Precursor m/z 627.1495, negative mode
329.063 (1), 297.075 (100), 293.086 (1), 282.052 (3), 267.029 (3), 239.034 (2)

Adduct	[M+Cl]-
Neutral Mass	592.1792
Candidate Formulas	C20H33ClF4N8O2S2 (+1.4 ppm), C28H32O14 (+1.5 ppm), C24H31ClF6N2O6 (+4.4 ppm); 416 CHNOPSFCl formulas within 5 ppm
Formula	C28H32O14
Class	Isoflavonoids / Isoflavonoid O-glycosides
Np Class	Shikimates and Phenylpropanoids; Isoflavonoids; Isoflavones
Smiles	COc1ccc(-c2coc3c(OC)c(OC4OC(COC5OCC(O)(CO)C5O)C(O)C(O)C4O)ccc3c2=O)cc1
Main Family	Rutaceae
Instrument	Orbitrap ID-X, MSn scans merged into one pseudo-MS2
Collision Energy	merged NCE 20/30/40/60
